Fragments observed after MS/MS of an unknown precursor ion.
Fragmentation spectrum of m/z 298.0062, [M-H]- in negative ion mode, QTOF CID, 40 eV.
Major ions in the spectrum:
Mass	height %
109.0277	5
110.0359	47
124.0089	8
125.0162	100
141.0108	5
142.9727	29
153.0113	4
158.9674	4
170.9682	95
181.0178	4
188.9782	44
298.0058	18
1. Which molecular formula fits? C11H10ClN3O3S
2. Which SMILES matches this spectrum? Cc1cc(Cl)ccc1S(=O)(=O)Nc1ccc(O)nn1
